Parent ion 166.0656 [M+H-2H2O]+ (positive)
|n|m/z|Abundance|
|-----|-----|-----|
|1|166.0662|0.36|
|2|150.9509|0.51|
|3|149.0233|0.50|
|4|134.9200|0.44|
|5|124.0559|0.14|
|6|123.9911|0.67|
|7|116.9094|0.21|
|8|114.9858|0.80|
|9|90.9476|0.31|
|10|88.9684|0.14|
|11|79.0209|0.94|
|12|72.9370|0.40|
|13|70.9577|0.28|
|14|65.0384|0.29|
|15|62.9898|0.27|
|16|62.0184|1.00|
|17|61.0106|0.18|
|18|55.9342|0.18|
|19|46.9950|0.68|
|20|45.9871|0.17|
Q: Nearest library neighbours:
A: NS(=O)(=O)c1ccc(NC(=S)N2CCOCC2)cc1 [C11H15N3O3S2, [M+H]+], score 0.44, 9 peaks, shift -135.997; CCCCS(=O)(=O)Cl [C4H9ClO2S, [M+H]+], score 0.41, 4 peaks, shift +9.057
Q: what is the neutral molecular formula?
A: C12H11NO2
Q: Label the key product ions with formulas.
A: 65.0384 C5H5+
Q: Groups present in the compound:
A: carboxylic acid; nitrile; benzene ring
Q: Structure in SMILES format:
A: c12cc(C#N)ccc1C(C(=O)O)CCC2
Q: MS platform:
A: Orbitrap ID-X
Q: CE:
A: NCE 20/45/60 merged
